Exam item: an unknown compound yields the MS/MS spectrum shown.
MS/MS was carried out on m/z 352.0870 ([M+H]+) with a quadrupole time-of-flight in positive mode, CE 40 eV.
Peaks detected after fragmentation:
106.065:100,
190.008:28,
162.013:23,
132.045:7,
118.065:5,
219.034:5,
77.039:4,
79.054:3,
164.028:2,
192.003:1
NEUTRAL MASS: 351.0790
PRECURSOR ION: C17H14N5O2S+
FRAGMENTS: 190.008 C8H4N3OS+, 162.013 C7H4N3S+, 106.065 C7H8N+
DIAGNOSTIC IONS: 77.039 = phenyl
FORMULA: C17H13N5O2S
RDBE: 14
GROUPS: amide, lactam, benzene ring, thiazole, pyrimidine
NAME: 4-[2-(pyrimidin-2-yl)-1,3-thiazole-5-carbonyl]-2,3,4,5-tetrahydro-1H-1,4-benzodiazepin-2-one
SMILES: O=C1CN(C(=O)c2cnc(-c3ncccn3)s2)Cc2ccccc2N1
